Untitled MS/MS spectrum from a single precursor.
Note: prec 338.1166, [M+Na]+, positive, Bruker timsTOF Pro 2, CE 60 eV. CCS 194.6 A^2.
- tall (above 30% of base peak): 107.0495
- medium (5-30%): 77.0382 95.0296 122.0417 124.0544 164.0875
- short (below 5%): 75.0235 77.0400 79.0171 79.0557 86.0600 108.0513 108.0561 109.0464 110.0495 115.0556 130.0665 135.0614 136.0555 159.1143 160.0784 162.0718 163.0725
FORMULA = C18H18FNO3
SMILES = CC(C)OC(=O)c1ccc(NC(=O)Cc2ccccc2F)cc1
